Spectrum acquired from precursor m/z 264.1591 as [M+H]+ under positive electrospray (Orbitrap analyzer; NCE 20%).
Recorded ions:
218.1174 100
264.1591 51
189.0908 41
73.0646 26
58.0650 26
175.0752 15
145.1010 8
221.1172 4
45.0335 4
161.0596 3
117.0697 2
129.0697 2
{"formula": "C15H21NO3", "smiles": "CCOC1CCNC(c2ccc(C(=O)OC)cc2)C1"}
